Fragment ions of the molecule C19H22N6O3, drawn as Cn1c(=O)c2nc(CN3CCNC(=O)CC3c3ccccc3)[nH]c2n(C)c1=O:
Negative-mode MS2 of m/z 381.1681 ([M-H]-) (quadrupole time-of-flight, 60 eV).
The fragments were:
strong (>30%): 177.0415 192.0651
medium (5-30%): 120.0194
weak (<5%): 136.0512 164.0349 208.0841 220.0846
Collision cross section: 194.2
